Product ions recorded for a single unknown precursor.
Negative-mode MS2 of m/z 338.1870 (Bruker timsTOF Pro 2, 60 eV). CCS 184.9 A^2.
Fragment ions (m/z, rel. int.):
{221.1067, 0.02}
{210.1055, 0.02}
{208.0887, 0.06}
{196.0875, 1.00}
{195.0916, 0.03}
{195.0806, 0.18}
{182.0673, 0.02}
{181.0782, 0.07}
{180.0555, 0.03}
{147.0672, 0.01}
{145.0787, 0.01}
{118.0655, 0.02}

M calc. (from [M-H]-): 338.1870 + 1.0073 = 339.1943 Da
Elemental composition C20H25N3O2 (-1.2 ppm, RDBE 10), picked from 28 formulas within 10 ppm.
Peak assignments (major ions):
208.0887 C13H10N3-, loss of C7H14O2
196.0875 C12H10N3-, loss of C8H14O2
195.0916 C13H11N2-, loss of C7H13NO2
181.0782 C12H9N2-, loss of C8H15NO2
The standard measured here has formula C20H25N3O2 and structure Cc1cc(C)c2ncc(C#N)c(NCC3(CCO)CCOCC3)c2c1.
